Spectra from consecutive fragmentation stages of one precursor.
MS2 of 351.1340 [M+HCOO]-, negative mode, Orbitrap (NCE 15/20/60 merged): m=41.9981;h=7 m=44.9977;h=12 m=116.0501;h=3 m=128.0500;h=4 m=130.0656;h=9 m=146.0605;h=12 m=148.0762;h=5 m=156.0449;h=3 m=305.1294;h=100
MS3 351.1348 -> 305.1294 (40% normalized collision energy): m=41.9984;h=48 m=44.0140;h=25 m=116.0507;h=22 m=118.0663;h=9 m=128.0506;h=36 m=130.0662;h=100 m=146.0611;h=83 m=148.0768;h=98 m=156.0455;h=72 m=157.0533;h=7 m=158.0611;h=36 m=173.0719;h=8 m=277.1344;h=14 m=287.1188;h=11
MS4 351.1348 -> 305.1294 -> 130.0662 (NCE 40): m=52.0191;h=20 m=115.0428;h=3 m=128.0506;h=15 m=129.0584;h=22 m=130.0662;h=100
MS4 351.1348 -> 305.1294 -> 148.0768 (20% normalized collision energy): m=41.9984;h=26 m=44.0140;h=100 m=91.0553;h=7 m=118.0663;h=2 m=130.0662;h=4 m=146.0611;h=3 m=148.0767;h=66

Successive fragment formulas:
C20H19N2O4- -(CH2O2)-> C19H17N2O2- -(C10H9NO2)-> C9H8N-
C20H19N2O4- -(CH2O2)-> C19H17N2O2- -(C10H7NO)-> C9H10NO-
Formula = C19H18N2O2
Smiles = O=C(Cc1c[nH]c2ccccc12)NC1c2ccccc2CC1O
